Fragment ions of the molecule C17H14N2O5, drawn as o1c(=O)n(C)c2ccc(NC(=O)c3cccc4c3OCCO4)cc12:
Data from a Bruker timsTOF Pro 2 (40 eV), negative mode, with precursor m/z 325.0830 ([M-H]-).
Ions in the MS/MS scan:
[
161.0361 = 999 = C8H5N2O2-
175.0145 = 569 = C8H3N2O3-
135.0450 = 528 = C8H7O2-
109.0296 = 317 = C6H5O2-
92.0273 = 179 = C6H4O-
188.0821 = 121
91.0190 = 119 = C6H3O-
189.0328 = 91
]
